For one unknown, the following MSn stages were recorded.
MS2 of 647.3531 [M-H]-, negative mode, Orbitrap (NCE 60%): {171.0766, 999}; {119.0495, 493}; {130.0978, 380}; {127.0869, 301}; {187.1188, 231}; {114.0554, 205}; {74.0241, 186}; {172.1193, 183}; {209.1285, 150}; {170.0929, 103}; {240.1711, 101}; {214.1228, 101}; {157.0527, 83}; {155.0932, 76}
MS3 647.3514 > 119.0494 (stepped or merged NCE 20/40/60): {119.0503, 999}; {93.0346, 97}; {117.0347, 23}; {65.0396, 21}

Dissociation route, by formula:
C30H47N8O8- -(C22H40N8O7)-> C8H7O-
Q: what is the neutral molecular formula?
C30H48N8O8
Chemical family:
Polypeptides
SMILES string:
CC(C)CC(NC(=O)C(Cc1ccc(O)cc1)NC(=O)C(N)CCCN=C(N)N)C(=O)N1CCCC1C(=O)NC(C(=O)O)C(C)O
State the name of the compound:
proctolin
